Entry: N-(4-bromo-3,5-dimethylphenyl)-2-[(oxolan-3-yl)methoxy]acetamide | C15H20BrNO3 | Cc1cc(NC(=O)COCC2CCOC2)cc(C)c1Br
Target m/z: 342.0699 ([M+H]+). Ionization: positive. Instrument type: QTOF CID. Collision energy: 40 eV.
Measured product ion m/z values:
83.0497 (21, C5H7O+), 85.0658 (6, C5H9O+), 105.0698 (2, C8H9+), 121.0888 (27, C8H11N+), 132.0811 (4, C9H10N+), 133.0891 (18, C9H11N+), 146.0573 (2), 148.0760 (7, C9H10NO+), 161.0838 (40, C10H11NO+), 179.0941 (11, C10H13NO2+), 200.0078 (29, C8H11BrN+), 212.0075 (100, C9H11BrN+), 258.0132 (8, C10H13BrNO2+)
Collision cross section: 175.5
